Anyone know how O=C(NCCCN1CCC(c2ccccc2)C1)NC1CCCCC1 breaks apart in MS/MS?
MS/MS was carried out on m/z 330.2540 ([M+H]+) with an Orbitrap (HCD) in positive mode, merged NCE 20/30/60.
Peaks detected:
mass_to_charge = [44.0493,58.0649,73.0393,101.0707,113.0707,131.0853,160.1119,183.1491,188.1433,205.1700,231.1493,330.2535]
y = [11,4,8,16,15,5,7,25,7,7,100,57]
label = ["C2H6N+","C3H8N+","C2H5N2O+","C4H9N2O+","C5H9N2O+","C10H11+","C11H14N+","C10H19N2O+","C13H18N+","C13H21N2+","C14H19N2O+","C20H32N3O+"]
